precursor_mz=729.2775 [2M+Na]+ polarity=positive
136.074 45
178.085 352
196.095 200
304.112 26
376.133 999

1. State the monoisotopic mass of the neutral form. 353.1439
2. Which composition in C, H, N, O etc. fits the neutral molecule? C18H21F2NO4
3. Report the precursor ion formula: C36H42F4N2NaO8+
4. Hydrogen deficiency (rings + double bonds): 8
5. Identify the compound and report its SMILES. O=C(O)CCN(CC1CCCO1)C(=O)C1CC1c1cccc(F)c1F
6. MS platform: Bruker timsTOF Pro 2
7. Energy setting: 60 eV
8. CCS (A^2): 251.3
